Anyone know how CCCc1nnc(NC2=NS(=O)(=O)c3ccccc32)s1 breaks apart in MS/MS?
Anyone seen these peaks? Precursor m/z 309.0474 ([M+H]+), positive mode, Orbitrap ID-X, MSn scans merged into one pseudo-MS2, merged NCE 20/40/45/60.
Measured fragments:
**Low** 57.9745 65.0385 68.0492 84.9852 92.0493 120.0442
**Mid** 127.0322 130.0398 143.0509 184.0062 208.0174
**High** 309.0474
